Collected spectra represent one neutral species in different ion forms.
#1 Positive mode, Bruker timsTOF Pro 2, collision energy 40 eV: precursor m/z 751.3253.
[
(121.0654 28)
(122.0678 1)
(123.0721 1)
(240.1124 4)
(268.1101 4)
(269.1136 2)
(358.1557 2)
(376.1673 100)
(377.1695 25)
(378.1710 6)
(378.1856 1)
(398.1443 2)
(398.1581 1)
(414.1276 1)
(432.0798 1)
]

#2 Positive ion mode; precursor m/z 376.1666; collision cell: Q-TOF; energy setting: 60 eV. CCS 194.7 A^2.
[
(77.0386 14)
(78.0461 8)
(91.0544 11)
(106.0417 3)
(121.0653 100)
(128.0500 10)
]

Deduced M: 375.1590 from 751.3253 as [2M+H]+, 375.1593 from 376.1666 as [M+H]+.
formula: C22H21N3O3
fragments: from the [2M+H]+ precursor, 376.1673 C22H22N3O3+, 268.1101 C15H14N3O2+, 240.1124 C14H14N3O+, 121.0654 C8H9O+
smiles: COc1ccc(CN2CCC(NC(=O)c3nccc4ccccc34)C2=O)cc1
name: N-{1-[(4-methoxyphenyl)methyl]-2-oxopyrrolidin-3-yl}isoquinoline-1-carboxamide
